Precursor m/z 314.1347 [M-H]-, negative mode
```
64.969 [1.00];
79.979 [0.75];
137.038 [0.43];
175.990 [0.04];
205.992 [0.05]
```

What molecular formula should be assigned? C14H22FN3O2S. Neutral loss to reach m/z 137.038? C11H12FN. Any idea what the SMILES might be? C(CC)NS(=O)(=O)NCC1CCN(c2ccc(F)cc2)C1. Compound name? ({[1-(4-fluorophenyl)pyrrolidin-3-yl]methyl}sulfamoyl)(propyl)amine. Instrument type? Bruker timsTOF Pro 2. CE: 60 eV. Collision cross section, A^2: 197.9.
